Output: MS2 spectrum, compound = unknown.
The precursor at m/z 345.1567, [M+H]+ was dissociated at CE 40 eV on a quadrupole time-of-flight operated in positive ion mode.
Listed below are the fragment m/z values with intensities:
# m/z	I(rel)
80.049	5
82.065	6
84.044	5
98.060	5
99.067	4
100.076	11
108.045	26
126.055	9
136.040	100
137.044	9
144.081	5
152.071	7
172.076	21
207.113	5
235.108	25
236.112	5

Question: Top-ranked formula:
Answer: C17H20N4O4
Question: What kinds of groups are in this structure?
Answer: amide; morpholine
Question: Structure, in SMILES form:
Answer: C1(C)OCCN(C(=O)c2cc(C3CC3)no2)C1c1nc(C2CC2)no1
